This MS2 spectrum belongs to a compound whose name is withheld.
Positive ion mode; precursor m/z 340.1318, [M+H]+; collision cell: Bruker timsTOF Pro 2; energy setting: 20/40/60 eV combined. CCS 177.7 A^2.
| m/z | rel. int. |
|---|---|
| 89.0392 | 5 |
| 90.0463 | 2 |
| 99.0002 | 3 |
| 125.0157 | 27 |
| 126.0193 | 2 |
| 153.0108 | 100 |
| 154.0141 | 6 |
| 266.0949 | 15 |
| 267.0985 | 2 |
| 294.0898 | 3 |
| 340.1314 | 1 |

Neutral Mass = 339.1237
Precursor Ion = C17H23ClNO4+
Fragments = 266.0949 C14H17ClNO2+, 153.0108 C8H6ClO+, 125.0157 C7H6Cl+
Diagnostic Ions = 125.0157 = chlorobenzyl
Formula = C17H22ClNO4
Rdbe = 7
Groups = ester, amide, benzene ring, aryl chloride
Smiles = Cc1ccc(C(=O)NC(C(=O)OCC)C2CCOCC2)c(Cl)c1
Name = ethyl 2-[(2-chloro-4-methylphenyl)formamido]-2-(oxan-4-yl)acetate
